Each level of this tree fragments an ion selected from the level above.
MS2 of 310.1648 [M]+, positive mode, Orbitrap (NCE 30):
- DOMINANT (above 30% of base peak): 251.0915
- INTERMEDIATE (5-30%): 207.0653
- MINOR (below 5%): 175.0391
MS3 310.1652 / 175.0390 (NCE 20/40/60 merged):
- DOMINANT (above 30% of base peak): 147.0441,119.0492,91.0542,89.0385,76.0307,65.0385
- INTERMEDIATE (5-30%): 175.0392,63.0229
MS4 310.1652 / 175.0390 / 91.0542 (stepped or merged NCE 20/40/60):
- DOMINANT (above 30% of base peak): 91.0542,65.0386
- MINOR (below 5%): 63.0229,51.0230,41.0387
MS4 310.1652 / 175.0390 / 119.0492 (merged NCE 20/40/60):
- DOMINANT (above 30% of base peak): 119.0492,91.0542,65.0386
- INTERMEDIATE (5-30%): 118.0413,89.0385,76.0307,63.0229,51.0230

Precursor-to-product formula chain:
C16H24NO5+, minus C6H17NO2 gives C10H7O3+, minus C3O3 gives C7H7+
C16H24NO5+, minus C6H17NO2 gives C10H7O3+, minus C2O2 gives C8H7O+
FORMULA: C16H24NO5+
CLASS: Phenylpropanoids and polyketides > Cinnamic acids and derivatives > Hydroxycinnamic acids and derivatives
NP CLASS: Shikimates and Phenylpropanoids / Phenylpropanoids (C6-C3) / Cinnamic acids and derivatives
SMILES: C(=Cc1cc(OC)c(O)c(OC)c1)C(=O)OCC[N+](C)(C)C
NAME: sinapine iodide
MAIN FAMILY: Brassicaceae
